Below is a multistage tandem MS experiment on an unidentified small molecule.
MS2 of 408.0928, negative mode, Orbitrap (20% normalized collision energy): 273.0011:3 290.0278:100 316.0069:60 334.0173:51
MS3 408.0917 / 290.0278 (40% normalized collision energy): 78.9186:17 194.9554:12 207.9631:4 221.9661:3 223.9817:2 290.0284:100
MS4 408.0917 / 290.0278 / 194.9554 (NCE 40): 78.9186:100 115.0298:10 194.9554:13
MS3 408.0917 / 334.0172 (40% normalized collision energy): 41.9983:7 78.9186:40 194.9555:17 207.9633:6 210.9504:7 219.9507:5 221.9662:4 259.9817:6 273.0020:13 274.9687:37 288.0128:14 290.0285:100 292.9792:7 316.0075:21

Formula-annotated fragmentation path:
C18H23BrN3O3-, minus C5H10O3 gives C13H13BrN3-, minus C6H9N gives C7H4BrN2-
C18H23BrN3O3-, minus C4H10O gives C14H13BrN3O2-
Adduct	[M-H]-
Formula	C18H24BrN3O3
Smiles	CC(C)(C)OC(=O)N1C2CCC(C2)C1C(=O)Nc1ccc(Br)cc1N
